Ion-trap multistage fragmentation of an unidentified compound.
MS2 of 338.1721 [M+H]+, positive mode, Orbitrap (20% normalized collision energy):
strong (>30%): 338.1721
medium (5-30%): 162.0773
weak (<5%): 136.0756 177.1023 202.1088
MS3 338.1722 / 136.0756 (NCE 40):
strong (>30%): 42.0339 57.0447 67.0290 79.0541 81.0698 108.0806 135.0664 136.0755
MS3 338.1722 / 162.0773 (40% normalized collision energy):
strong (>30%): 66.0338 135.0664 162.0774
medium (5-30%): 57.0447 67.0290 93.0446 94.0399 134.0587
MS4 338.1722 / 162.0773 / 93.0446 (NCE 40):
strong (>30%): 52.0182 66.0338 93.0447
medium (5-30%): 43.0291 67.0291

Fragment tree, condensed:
C17H20N7O+, minus C10H12N2O gives C7H8N5+, minus C2H3N3 gives C5H5N2+
formula	C17H19N7O
smiles	c1cc2nnc(C)n2nc1N1CC(Cn2nc3c(cc2=O)CCC3)C1
